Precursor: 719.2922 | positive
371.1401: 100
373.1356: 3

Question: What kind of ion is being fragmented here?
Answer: [2M+Na]+
Question: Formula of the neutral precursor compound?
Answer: C18H24N2O3S
Question: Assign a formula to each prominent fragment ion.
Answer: 371.1401 C18H24N2NaO3S+
Question: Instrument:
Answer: Bruker timsTOF Pro 2
Question: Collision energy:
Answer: 60 eV
Question: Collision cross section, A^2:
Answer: 274.2
